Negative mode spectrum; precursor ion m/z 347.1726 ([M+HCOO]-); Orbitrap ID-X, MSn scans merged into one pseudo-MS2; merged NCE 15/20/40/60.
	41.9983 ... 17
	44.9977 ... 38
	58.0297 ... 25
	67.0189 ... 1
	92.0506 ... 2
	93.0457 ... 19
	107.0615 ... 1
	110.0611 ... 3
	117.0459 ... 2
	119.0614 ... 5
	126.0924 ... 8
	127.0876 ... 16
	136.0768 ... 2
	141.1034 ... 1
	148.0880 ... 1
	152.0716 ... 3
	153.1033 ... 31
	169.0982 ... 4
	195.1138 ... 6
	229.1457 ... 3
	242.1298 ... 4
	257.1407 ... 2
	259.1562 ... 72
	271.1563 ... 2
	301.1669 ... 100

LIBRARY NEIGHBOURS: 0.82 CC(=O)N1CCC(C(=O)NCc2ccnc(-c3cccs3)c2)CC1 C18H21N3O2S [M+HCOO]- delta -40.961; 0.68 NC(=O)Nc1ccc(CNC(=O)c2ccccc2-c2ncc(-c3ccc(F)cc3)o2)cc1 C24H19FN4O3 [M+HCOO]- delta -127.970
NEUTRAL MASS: 302.1743
CANDIDATE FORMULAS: C16H22N4O2 (+0.4 ppm), C11H23ClN8 (+3.2 ppm), C13H23FN4O3 (-3.4 ppm); 10 CHNOPSFCl formulas within 5 ppm
FORMULA: C16H22N4O2
FRAGMENTS: 301.1669 C16H21N4O2-, 259.1562 C14H19N4O-, 153.1033 C8H13N2O-, 93.0457 C5H5N2-, 58.0297 C2H4NO-
SMILES: CC(=O)N1CCC(C(=O)NC2CN(c3ccccn3)C2)CC1
